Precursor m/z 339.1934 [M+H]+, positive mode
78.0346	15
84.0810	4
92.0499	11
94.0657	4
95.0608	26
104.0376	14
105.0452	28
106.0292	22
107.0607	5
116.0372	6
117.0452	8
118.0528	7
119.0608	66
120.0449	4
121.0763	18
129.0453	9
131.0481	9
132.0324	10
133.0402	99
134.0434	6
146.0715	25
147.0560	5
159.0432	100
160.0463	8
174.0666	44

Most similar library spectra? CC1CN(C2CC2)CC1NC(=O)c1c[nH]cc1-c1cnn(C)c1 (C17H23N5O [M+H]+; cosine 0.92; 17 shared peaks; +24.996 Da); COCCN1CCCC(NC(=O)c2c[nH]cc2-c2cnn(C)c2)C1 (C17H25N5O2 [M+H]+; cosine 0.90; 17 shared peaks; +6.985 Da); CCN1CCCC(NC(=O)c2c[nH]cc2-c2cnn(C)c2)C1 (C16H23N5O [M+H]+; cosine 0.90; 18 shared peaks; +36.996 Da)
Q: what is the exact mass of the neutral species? 338.1855
Possible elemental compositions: C15H31FN2OS2 (-0.2 ppm), C18H22N6O (+1.8 ppm), C16H32FO2PS (+4.9 ppm), C15H28F2N2O2S (+6.4 ppm); 36 CHNOPSFCl formulas within 10 ppm
What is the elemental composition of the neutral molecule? C18H22N6O
Sum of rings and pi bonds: 11
Structure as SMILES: Cn1cc(-c2c[nH]cc2C(=O)N2CCC(c3ccnn3C)CC2)cn1
Instrument: Bruker timsTOF Pro 2
CE: 60 eV
Collision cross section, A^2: 186.7
